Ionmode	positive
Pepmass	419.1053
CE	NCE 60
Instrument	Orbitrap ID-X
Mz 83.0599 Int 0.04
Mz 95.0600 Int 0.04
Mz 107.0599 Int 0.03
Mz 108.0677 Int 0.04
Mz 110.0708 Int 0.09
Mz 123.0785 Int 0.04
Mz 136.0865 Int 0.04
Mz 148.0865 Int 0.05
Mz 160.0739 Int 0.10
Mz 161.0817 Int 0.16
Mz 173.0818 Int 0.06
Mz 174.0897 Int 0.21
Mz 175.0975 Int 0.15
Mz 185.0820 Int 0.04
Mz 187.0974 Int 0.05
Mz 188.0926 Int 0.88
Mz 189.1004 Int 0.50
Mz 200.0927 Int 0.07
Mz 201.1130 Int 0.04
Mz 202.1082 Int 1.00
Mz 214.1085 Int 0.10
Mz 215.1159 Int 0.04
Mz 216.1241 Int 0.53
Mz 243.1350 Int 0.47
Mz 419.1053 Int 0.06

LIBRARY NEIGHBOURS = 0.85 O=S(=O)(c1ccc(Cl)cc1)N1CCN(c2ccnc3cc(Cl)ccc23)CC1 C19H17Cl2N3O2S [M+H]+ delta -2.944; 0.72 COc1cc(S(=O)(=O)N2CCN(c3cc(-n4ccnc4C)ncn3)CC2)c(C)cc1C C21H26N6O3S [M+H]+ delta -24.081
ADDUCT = [M+H]+
CANDIDATE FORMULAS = C18H19ClN6O2S (+0.4 ppm), C11H24ClF4N4O2PS (-0.5 ppm), C13H20Cl2N10S (+2.4 ppm), C12H14F3N10O2P (-2.6 ppm), C15H16F6N2O5 (+4.0 ppm); 128 CHNOPSFCl formulas within 5 ppm
FORMULA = C18H19ClN6O2S
SMILES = O=S(=O)(c1cccc(Cl)c1)N1CCN(c2cnn3c(C4CC4)nnc3c2)CC1
NAME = 1-(3-CHLOROBENZENESULFONYL)-4-{3-CYCLOPROPYL-[1,2,4]TRIAZOLO[4,3-B]PYRIDAZIN-7-YL}PIPERAZINE
